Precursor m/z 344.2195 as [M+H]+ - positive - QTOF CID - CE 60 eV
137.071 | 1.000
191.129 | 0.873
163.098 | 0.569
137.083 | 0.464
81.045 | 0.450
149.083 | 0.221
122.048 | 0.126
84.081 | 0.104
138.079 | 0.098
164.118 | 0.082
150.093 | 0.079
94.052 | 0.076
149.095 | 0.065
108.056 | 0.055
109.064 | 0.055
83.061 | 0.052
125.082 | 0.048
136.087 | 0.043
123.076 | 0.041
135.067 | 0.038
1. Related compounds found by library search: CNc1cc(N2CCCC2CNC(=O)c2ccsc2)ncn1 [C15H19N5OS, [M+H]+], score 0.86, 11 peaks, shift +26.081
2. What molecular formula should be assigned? C17H25N7O
3. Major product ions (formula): 191.129 C10H15N4+, 163.098 C8H11N4+, 137.071 C7H9N2O+
4. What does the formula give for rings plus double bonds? 9
5. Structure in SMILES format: c1(C(=O)NCC2CCCN2c2cc(NC)ncn2)cc(C(C)C)[nH]n1
